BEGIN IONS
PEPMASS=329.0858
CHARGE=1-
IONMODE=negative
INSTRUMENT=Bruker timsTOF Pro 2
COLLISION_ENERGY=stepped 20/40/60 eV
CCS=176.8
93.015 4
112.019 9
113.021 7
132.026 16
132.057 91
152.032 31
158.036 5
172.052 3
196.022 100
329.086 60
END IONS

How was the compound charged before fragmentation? [M-H]-
Neutral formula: C16H12F2N4O2
What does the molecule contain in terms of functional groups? amide; benzene ring; imidazole; aryl fluoride
Elucidated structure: O=C(CNC(=O)c1cc(F)cc(F)c1)Nc1nc2ccccc2[nH]1
